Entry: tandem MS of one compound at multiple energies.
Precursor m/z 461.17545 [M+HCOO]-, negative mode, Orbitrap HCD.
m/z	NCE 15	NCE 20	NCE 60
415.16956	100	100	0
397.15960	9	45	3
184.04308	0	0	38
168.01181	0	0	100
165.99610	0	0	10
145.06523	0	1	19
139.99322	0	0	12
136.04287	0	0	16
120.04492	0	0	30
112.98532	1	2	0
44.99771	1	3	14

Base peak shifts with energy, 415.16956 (C22H27N2O4S-) first, then 168.01181 (C7H6NO2S-) at the top of the ramp.
{"fragments": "415.16956 C22H27N2O4S-; 397.15960 C22H25N2O3S-; 184.04308 C8H10NO2S-; 168.01181 C7H6NO2S-; 145.06523 C10H9O-; 139.99322 C6H4O2S-; 136.04287 C4H10NO2S-", "formula": "C22H28N2O4S", "smiles": "CCN(CC)S(=O)(=O)c1ccc(CNC(=O)C2(O)CCc3ccccc3C2)cc1"}
